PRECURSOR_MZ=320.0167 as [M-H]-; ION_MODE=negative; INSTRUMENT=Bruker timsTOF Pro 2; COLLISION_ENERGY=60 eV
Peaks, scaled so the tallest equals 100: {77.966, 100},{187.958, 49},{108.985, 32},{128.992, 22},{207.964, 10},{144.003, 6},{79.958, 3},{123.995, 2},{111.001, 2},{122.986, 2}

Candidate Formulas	C12H13ClFNO4S (+0.6 ppm), C12H11Cl2F2N3O (-2.3 ppm), C10H4FN7O5 (-5.7 ppm); 85 CHNOPSFCl formulas within 10 ppm
Formula	C12H13ClFNO4S
Fragments	187.958 C6H3ClNO2S-, 108.985 C6H2Cl-, 77.966 NO2S-
Smiles	O=C(O)C1CCC(NS(=O)(=O)c2ccc(Cl)cc2F)C1
